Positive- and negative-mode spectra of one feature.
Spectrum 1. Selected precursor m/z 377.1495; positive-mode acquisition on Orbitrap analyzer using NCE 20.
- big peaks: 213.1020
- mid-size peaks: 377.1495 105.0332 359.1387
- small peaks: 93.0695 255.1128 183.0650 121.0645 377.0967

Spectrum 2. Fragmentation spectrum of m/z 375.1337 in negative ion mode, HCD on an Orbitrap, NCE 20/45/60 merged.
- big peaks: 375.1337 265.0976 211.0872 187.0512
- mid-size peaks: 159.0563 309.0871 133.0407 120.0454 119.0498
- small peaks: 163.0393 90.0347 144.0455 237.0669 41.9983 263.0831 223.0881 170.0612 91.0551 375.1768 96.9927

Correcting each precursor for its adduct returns 376.1422 from 377.1495 as [M+H]+; 376.1410 from 375.1337 as [M-H]-.
{"formula": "C22H20N2O4", "fragments": "from the [M+H]+ precursor, 359.1387 C22H19N2O3+, 255.1128 C15H15N2O2+, 213.1020 C13H13N2O+, 105.0332 C7H5O+, 93.0695 C7H9+", "smiles": "O=C(Nc1cccc(NC(=O)C2C3CC4OC(=O)C2C4C3)c1)c1ccccc1"}
